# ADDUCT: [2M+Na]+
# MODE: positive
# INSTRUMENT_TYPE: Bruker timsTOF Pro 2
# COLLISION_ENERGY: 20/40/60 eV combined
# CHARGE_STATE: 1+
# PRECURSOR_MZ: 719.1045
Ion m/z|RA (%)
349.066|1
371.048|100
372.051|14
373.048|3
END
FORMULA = C16H13FN2O4S
